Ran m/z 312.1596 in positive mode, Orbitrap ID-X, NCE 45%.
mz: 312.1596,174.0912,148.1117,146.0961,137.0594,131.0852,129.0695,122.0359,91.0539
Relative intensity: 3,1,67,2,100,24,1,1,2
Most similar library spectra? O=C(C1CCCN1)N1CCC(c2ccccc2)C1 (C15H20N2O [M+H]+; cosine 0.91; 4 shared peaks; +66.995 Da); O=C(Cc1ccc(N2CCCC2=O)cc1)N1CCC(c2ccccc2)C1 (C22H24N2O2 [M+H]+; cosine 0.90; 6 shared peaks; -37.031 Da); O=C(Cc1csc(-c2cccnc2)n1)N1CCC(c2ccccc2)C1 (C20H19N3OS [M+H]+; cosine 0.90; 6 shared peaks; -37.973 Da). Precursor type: [M+H]+. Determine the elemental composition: C19H21NO3. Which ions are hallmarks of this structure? 91.0539 = benzyl/tropylium. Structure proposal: COc1cc(CC(=O)N2CCC(c3ccccc3)C2)ccc1O.
